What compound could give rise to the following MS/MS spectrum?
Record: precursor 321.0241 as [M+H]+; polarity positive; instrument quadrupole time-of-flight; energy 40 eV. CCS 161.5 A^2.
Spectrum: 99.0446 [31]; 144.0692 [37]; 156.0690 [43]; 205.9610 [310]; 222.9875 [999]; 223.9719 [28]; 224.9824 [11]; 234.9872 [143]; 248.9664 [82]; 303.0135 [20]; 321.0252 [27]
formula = C14H13BrN2O2
smiles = c1cnc(NC(=O)C2CCOC2)c2ccc(Br)cc12
name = N-(6-bromoisoquinolin-1-yl)oxolane-3-carboxamide
